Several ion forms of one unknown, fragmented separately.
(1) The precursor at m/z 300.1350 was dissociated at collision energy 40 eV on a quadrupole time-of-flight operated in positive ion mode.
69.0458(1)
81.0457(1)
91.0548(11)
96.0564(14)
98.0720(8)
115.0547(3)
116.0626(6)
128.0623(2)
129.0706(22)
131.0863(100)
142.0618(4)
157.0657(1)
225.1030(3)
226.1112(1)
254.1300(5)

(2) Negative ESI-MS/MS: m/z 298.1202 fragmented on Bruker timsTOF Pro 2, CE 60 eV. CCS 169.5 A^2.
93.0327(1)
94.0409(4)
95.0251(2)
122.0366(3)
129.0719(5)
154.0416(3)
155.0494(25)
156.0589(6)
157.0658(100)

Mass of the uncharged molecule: 299.1277 from 300.1350 as [M+H]+, 299.1275 from 298.1202 as [M-H]-.
FORMULA: C16H17N3O3
FRAGMENTS: from the [M-H]- precursor, 157.0658 C11H9O-; 155.0494 C11H7O-; 129.0719 C10H9-; 122.0366 C5H4N3O-; 94.0409 C4H4N3-
SMILES: O=C(O)Cn1cc(NC(=O)Cc2ccc3c(c2)CCC3)cn1
